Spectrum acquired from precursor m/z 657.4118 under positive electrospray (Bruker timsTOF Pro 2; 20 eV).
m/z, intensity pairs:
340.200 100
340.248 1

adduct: [2M+Na]+
formula: C18H27N3O2
